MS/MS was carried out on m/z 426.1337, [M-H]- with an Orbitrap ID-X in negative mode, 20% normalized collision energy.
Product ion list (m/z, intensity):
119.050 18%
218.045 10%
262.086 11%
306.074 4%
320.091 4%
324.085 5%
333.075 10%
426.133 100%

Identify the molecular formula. C26H21NO5
State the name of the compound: CMC2.24
Assigned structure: O=C(C=Cc1ccc(O)cc1)C(C(=O)C=Cc1ccc(O)cc1)C(=O)Nc1ccccc1
